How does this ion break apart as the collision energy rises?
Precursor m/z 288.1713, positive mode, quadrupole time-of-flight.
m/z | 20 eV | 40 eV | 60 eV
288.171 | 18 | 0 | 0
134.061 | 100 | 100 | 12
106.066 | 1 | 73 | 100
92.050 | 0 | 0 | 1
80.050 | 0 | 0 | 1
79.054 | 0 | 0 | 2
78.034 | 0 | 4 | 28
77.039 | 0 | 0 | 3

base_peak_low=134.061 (C8H8NO+); base_peak_high=106.066 (C7H8N+)
Adduct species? [M+H]+
Identify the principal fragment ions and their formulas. 134.061 C8H8NO+, 106.066 C7H8N+, 78.034 C5H4N+
Provide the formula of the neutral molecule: C16H21N3O2
Deduced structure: O=C1CN(C(=O)CCc2ccccn2)C2CCCCC2N1
